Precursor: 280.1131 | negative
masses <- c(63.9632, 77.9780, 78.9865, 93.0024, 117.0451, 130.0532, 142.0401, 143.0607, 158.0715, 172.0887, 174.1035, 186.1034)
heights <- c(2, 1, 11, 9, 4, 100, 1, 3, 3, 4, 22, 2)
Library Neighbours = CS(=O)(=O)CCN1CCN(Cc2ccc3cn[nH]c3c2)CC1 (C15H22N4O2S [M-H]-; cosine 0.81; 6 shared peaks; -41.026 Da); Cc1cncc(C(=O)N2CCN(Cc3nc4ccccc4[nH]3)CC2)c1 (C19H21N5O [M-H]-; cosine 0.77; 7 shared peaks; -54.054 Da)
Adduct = [M-H]-
Formula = C13H19N3O2S
Fragments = 174.1035 C10H12N3-; 130.0532 C8H6N2-; 78.9865 CH3O2S-
Smiles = c1cc(CN(CC)CCS(C)(=O)=O)cc2[nH]ncc12
Name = ethyl[(1H-indazol-6-yl)methyl](2-methanesulfonylethyl)amine
Instrument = Bruker timsTOF Pro 2
Collision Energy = 40 eV
Ccs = 163.3
